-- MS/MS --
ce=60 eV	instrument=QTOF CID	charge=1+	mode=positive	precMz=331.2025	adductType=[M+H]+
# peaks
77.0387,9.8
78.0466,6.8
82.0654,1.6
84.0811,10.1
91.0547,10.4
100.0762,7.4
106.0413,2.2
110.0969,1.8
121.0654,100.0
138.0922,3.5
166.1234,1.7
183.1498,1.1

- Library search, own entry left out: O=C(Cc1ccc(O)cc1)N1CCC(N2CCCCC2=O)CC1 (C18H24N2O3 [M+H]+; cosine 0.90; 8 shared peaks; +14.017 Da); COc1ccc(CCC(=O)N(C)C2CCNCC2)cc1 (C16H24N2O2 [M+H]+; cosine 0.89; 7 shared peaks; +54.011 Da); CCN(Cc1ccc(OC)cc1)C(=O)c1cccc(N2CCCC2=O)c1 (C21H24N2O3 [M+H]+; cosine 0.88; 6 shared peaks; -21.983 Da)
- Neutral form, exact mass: 330.1943
- Which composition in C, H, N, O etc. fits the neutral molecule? C19H26N2O3
- Resolved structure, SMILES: C1CCCN(C2CCN(C(=O)Cc3ccc(OC)cc3)CC2)C1=O
